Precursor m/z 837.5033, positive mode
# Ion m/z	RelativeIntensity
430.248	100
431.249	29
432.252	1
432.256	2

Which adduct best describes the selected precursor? [2M+Na]+
Empirical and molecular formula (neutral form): C25H33N3O2
Instrument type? Bruker timsTOF Pro 2
Energy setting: 40 eV
Collision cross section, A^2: 292.3
